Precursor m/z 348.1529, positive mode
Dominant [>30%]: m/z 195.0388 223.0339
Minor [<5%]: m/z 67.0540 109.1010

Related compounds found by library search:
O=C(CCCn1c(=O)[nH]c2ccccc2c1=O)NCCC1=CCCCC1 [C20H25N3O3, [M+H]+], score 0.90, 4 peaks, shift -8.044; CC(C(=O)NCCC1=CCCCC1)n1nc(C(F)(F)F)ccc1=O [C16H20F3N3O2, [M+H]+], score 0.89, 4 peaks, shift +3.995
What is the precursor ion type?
[M+H]+
Formula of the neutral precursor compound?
C18H22FN3OS
Which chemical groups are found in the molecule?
amide; benzene ring; thiazole; aryl fluoride
Inferred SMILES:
CN(CC(=O)NCCC1=CCCCC1)c1nc2c(F)cccc2s1
Which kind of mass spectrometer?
Orbitrap ID-X
CE:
30% (normalized)
